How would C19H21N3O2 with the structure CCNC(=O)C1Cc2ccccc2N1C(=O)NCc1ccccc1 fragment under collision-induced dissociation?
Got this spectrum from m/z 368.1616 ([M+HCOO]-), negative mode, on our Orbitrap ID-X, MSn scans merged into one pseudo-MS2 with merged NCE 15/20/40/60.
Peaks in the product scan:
44.9977:5 116.0505:100 118.0662:8 141.0460:3 144.0454:23 171.0926:5 189.1029:69 322.1550:5
